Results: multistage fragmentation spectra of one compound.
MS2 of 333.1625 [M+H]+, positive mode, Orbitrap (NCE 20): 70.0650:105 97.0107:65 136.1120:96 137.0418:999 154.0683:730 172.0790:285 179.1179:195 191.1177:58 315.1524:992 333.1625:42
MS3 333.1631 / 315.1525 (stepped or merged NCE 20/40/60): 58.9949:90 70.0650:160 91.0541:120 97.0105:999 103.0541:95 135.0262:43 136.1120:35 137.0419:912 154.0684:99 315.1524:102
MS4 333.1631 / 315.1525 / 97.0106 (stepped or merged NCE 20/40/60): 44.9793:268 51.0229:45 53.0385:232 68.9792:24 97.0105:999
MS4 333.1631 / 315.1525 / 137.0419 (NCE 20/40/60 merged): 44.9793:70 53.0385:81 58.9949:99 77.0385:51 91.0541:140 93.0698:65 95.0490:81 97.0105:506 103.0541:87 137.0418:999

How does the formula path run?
C18H25N2O2S+, minus H2O gives C18H23N2OS+, minus C13H18N2O gives C5H5S+
C18H25N2O2S+, minus H2O gives C18H23N2OS+, minus C10H14N2O gives C8H9S+
formula: C18H24N2O2S
smiles: CC(O)(CNC(=O)NCCCc1ccccc1)Cc1ccsc1
